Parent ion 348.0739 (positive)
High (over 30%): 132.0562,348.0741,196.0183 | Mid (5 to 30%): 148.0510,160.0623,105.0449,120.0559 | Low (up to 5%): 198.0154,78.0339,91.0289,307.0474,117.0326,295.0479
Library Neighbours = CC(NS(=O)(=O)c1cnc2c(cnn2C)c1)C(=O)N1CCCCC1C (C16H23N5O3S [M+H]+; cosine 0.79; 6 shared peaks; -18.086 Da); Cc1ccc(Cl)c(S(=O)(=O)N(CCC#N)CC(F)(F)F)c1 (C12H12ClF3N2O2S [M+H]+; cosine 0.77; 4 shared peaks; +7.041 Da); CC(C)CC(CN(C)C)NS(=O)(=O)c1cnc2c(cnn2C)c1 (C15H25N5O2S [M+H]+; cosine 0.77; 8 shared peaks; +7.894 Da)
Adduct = [M+H]+
Formula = C12H12F3N5O2S
Fragments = 307.0474 C10H10F3N4O2S+; 196.0183 C7H6N3O2S+; 120.0559 C6H6N3+
Groups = nitrile; sulfonamide; pyridine; pyrazole; trifluoromethyl
Smiles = Cn1ncc2cc(S(=O)(=O)N(CCC#N)CC(F)(F)F)cnc21
Name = N-(2-cyanoethyl)-1-methyl-N-(2,2,2-trifluoroethyl)-1H-pyrazolo[3,4-b]pyridine-5-sulfonamide
Instrument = Bruker timsTOF Pro 2
Collision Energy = 20/40/60 eV combined
Ccs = 166.1
